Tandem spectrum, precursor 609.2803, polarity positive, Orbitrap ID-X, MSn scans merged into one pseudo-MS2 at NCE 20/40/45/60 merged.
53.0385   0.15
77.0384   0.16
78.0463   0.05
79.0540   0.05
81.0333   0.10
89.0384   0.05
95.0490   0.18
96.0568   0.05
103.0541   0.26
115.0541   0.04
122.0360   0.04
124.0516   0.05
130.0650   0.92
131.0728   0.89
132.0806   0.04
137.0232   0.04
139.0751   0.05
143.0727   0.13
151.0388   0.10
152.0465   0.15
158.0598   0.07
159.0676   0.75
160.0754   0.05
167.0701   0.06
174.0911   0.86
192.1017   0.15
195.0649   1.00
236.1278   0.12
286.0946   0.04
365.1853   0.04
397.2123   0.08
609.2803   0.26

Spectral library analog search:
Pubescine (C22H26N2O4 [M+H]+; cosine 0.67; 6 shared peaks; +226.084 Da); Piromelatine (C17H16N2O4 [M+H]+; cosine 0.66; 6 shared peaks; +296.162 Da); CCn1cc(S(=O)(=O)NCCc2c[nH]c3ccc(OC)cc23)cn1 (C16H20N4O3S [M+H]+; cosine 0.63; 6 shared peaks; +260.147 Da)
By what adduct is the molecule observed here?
[M+H]+
Which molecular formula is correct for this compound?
C33H40N2O9
Major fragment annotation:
195.0649 C10H11O4+; 174.0911 C11H12NO+; 159.0676 C10H9NO+; 131.0728 C9H9N+; 130.0650 C9H8N+
State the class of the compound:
Alkaloids and derivatives > Yohimbine alkaloids
Please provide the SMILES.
COC(=O)C1C2CC3c4[nH]c5cc(OC)ccc5c4CCN3CC2CC(OC(=O)c2cc(OC)c(OC)c(OC)c2)C1OC
Name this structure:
reserpine
Literature-reported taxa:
Rauvolfia serpentina, Rauvolfia verticillata, Alstonia constricta, among others
